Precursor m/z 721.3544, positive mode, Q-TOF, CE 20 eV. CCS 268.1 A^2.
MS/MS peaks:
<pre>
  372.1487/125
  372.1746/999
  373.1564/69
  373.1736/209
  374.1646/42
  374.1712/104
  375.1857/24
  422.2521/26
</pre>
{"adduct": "[2M+Na]+", "formula": "C18H27N3O2S"}
